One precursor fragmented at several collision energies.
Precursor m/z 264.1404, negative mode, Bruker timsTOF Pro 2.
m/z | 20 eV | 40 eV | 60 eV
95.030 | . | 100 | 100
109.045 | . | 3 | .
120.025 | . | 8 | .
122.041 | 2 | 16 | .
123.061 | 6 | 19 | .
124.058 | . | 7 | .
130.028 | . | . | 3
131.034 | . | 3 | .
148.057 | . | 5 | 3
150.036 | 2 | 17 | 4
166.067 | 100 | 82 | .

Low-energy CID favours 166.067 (C9H9FNO-), whereas high-energy CID favours 95.030 (C6H4F-).
Q: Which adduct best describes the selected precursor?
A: [M-H]-
Q: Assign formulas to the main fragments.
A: 166.067 C9H9FNO-; 150.036 C8H5FNO-; 122.041 C7H5FN-; 95.030 C6H4F-
Q: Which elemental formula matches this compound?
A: C15H20FNO2
Q: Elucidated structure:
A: C1CCCC(O)(CC(=O)NCc2ccc(F)cc2)C1
